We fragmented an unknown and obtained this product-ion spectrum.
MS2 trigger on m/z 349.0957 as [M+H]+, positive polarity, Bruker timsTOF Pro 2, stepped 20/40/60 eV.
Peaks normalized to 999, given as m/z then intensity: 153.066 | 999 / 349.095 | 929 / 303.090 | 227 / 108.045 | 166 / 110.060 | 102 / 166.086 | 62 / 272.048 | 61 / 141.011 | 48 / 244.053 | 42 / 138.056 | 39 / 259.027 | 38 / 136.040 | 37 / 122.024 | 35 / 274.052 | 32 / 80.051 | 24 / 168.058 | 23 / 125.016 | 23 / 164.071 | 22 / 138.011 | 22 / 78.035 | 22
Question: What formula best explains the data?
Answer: C17H17ClN2O4
Question: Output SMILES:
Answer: CCC(NC(=O)c1ccc(=O)n(C)c1)(C(=O)O)c1ccc(Cl)cc1
